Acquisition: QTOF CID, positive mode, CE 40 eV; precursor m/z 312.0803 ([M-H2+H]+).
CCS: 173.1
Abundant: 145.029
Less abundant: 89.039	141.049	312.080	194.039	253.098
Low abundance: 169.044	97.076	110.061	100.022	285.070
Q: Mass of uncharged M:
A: 313.0885
Q: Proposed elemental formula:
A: C16H15N3O2S
Q: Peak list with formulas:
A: 194.039 C8H8N3OS+; 169.044 C7H9N2OS+; 145.029 C9H5O2+; 141.049 C6H9N2S+; 89.039 C7H5+
Q: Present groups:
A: amide; tertiary amine; benzene ring; furan; thiazole
Q: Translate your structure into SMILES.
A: CN1CCc2nc(NC(=O)c3cc4ccccc4o3)sc2C1
